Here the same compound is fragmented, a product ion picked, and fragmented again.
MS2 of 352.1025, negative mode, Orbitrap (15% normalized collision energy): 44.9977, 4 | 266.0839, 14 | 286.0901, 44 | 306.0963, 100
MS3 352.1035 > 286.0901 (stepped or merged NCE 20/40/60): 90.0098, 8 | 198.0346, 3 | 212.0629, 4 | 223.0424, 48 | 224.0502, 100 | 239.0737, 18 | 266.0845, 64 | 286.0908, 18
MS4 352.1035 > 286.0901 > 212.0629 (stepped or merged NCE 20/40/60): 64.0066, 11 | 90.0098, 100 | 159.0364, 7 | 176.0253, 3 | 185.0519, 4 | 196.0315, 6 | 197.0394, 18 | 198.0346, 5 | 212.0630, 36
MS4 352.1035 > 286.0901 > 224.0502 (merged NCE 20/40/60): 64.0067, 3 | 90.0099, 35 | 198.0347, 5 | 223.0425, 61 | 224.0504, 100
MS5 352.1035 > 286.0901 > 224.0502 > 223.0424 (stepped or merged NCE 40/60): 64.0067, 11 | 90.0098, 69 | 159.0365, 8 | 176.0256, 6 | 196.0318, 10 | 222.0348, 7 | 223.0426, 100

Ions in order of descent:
C15H13F3N5O2- -(CH3FO2)-> C14H10F2N5-
What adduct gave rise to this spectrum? [M+HCOO]-. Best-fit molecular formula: C14H12F3N5. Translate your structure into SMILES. Cn1ncc2c(NCCc3ccc(F)c(F)c3F)ncnc21.
